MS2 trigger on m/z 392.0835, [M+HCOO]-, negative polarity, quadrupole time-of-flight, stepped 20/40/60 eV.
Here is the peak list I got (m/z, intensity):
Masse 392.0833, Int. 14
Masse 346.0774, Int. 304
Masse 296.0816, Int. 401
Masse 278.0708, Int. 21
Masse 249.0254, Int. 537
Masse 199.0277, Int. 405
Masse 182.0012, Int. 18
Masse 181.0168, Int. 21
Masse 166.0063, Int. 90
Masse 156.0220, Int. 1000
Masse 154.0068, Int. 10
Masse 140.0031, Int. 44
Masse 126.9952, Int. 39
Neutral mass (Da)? 347.0848
Elemental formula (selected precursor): C15H17ClF2N3O5-
Peak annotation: 249.0254 C9H8ClF2N2O2-; 199.0277 C8H8ClN2O2-; 156.0220 C7H7ClNO-
Interpret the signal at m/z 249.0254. C9H8ClF2N2O2-
From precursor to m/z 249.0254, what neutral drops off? C6H9NO3
Which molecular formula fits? C14H16ClF2N3O3
Sum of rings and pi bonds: 7
Substructures: lactam, urea, benzene ring, aryl chloride
Structure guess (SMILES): CN1CC(NC(=O)NCc2cc(Cl)ccc2OC(F)F)CC1=O
